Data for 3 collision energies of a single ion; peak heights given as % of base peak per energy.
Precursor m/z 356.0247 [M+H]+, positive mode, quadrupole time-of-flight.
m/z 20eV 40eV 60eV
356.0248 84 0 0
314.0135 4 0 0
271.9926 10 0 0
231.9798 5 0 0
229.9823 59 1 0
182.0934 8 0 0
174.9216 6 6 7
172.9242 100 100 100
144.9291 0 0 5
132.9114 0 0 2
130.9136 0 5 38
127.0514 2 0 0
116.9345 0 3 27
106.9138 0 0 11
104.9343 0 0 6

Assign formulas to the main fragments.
271.9926 C10H11BrNO3+; 229.9823 C8H9BrNO2+; 172.9242 C5H2BrO2+; 116.9345 C3H2Br+
Provide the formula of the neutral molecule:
C13H14BrN3O4
Please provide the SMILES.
Cc1nnc(C2CN(C(=O)c3ccoc3Br)CC(C)O2)o1
